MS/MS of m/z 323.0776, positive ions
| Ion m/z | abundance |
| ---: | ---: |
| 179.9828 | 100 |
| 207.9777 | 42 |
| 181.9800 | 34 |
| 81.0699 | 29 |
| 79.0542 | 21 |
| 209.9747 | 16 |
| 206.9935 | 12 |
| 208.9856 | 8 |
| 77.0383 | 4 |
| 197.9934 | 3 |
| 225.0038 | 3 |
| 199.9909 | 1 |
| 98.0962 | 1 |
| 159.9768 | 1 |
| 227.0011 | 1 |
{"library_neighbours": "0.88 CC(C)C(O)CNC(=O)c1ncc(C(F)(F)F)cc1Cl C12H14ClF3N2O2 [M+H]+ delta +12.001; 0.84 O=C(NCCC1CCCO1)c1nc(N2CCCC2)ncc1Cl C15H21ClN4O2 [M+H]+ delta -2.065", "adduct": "[M+H]+", "formula": "C13H14ClF3N2O2", "fragments": "207.9777 C7H2ClF3NO+, 179.9828 C6H2ClF3N+, 81.0699 C6H9+", "groups": "amide, alcohol, pyridine, trifluoromethyl, aryl chloride", "smiles": "O=C(NC(CO)C1CCC1)c1ncc(C(F)(F)F)cc1Cl", "instrument": "Bruker timsTOF Pro 2", "collision_energy": "40 eV", "ccs": "166.7"}
